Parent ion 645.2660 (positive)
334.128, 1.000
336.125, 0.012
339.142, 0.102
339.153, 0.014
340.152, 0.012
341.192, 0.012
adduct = [2M+Na]+
neutral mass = 311.1382
formula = C16H17N5O2
precursor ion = C32H34N10NaO4+
instrument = Bruker timsTOF Pro 2
collision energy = 20/40/60 eV combined
ccs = 247.4
